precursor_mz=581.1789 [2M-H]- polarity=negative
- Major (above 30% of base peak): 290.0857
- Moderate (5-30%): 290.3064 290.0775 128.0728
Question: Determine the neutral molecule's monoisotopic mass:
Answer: 291.0929
Question: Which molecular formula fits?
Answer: C15H17NO3S
Question: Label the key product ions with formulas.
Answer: 290.0857 C15H16NO3S-; 128.0728 C6H10NO2-
Question: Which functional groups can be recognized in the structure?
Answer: carboxylic acid; amide; thioether; benzene ring; piperidine
Question: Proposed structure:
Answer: S1CC(C(=O)N2CCC(C(=O)O)CC2)c2ccccc21
Question: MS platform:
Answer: Bruker timsTOF Pro 2
Question: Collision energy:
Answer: 20 eV
Question: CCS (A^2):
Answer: 240.7
